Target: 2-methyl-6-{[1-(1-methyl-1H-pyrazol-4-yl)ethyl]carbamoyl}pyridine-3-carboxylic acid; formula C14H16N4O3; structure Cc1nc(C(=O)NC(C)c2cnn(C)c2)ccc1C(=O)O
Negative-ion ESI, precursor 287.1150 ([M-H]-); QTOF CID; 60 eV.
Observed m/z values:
80.0502 [7] [C5H6N-] 81.0459 [52] [C4H5N2-] 90.0357 [11] [C6H4N-] 92.0514 [100] [C6H6N-] 107.0626 [5] [C6H7N2-]
CCS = 179.7
